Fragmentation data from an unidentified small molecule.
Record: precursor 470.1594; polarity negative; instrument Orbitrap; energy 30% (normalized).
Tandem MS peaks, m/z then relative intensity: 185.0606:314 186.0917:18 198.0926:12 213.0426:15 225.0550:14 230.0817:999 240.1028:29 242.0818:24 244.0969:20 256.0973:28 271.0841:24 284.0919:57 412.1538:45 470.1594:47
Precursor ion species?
[M-H]-
Suggest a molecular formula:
C28H25NO6
What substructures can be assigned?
carboxylic acid; ketone; benzene ring; indole
Give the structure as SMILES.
c12cc(C(=O)O)ccc1n(CC(=O)COc1ccc(Oc3ccccc3)cc1)cc2C(=O)C(C)C
